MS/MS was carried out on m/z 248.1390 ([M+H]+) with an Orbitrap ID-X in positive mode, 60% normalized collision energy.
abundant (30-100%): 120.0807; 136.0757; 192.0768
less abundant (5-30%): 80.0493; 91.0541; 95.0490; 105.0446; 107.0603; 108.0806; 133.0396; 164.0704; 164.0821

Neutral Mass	247.1321
Precursor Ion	C13H18N3O2+
Fragments	192.0768 C9H10N3O2+; 164.0821 C8H10N3O+
Neutral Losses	C4H8 (butene) to 192.0768
Formula	C13H17N3O2
Rdbe	7
Groups	carboxylic acid, pyridine, pyrazole
Smiles	Cc1cc(C(=O)O)c2c(C)nn(C(C)(C)C)c2n1
